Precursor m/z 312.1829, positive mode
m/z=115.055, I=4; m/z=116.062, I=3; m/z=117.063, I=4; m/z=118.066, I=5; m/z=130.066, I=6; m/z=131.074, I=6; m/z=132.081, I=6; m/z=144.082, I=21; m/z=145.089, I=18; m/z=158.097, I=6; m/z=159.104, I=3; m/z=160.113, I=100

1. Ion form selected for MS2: [M+H]+
2. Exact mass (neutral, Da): 311.1746
3. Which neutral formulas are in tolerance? C14H22FN5O2 (-0.4 ppm), C17H21N5O (+3.3 ppm), C14H25N5OS (-7.6 ppm); 19 CHNOPSFCl formulas within 10 ppm
4. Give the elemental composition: C17H21N5O
5. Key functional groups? amide, aniline nitrogen, benzene ring
6. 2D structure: CN(C)c1ccc(C2(C(=O)N3CC(n4cncn4)C3)CC2)cc1
7. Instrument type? Bruker timsTOF Pro 2
8. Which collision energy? 20/40/60 eV combined
9. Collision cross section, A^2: 168.9
